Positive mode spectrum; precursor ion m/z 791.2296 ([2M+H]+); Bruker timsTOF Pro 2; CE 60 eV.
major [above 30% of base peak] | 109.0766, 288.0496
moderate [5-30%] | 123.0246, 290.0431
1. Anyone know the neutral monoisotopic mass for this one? 395.1104
2. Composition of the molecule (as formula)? C21H18FN3O2S
3. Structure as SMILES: O=C(Nc1sc2c(c1C(=O)NCc1cccnc1)CCC2)c1ccccc1F
4. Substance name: 2-(2-fluorobenzamido)-N-[(pyridin-3-yl)methyl]-4H,5H,6H-cyclopenta[b]thiophene-3-carboxamide
